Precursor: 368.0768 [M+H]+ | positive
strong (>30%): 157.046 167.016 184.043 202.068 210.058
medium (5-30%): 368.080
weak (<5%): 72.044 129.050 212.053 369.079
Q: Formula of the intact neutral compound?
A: C17H15F2NO4S
Q: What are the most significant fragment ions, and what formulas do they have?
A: 210.058 C10H12NO2S+, 167.016 C8H7O2S+, 157.046 C8H7F2O+
Q: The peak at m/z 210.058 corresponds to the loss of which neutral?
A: C7H4F2O2
Q: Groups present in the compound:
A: amide, sulfone, benzene ring, aryl fluoride
Q: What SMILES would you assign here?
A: CC(Oc1ccc(F)c(F)c1)C(=O)NC1CS(=O)(=O)c2ccccc21
Q: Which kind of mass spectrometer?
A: Bruker timsTOF Pro 2
Q: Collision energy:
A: 20 eV
Q: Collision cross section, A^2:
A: 177.9
